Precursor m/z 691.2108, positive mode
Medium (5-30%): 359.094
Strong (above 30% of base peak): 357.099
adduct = [2M+Na]+
formula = C15H18N4O3S
fragments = 357.099 C15H18N4NaO3S+
instrument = Bruker timsTOF Pro 2
collision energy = 20 eV
ccs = 241.5
